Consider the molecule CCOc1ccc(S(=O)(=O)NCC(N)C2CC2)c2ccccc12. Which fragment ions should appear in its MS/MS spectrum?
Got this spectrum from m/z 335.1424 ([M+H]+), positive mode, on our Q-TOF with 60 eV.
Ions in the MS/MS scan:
S [over 30%]: 159.045; 143.050 [C10H7O+]; 131.049; 115.055 [C9H7+] | M [5 to 30%]: 105.034; 103.055 | W [up to 5%]: 171.081 [C12H11O+]; 77.039 [C6H5+]
CCS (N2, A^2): 185.8
